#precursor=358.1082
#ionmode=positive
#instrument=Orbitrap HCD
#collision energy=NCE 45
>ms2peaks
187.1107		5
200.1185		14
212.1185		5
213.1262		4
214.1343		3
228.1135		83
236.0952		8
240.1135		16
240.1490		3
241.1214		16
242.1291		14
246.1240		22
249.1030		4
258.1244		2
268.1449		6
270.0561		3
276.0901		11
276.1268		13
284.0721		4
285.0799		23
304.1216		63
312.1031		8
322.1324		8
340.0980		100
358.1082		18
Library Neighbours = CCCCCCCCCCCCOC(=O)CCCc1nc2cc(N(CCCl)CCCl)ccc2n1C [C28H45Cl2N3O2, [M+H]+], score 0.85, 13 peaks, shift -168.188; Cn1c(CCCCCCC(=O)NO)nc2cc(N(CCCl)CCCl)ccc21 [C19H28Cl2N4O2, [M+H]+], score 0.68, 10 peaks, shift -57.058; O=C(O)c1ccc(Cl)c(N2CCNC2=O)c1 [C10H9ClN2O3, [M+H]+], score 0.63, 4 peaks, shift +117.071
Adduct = [M+H]+
Candidate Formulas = C16H21Cl2N3O2 (-0.4 ppm), C11H17F6NO5 (-0.5 ppm), C11H20FN3O7S (+0.9 ppm), C23H11N5 (-1.5 ppm); 48 CHNOPSFCl formulas within 5 ppm
Formula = C16H21Cl2N3O2
Rdbe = 7
Groups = carboxylic acid; aniline nitrogen; benzene ring; imidazole
Name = Bendamustine
Smiles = Cn1c(CCCC(=O)O)nc2cc(N(CCCl)CCCl)ccc21
